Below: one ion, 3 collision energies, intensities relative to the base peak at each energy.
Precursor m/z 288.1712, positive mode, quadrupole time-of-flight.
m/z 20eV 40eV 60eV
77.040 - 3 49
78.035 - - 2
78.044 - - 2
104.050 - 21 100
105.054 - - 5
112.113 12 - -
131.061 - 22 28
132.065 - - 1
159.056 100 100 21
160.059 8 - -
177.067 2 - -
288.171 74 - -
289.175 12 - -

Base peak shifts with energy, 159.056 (C9H7N2O+) first, then 104.050 (C7H6N+) at the top of the ramp.
ADDUCT	[M+H]+
FRAGMENTS	159.056 C9H7N2O+; 131.061 C8H7N2+; 112.113 C7H14N+; 104.050 C7H6N+; 77.040 C6H5+
FORMULA	C16H21N3O2
SMILES	Cc1cc(C(=O)N2CCCC(C)(CO)C2)c2n[nH]cc2c1
NAME	[3-methyl-1-(5-methyl-2H-indazole-7-carbonyl)piperidin-3-yl]methanol
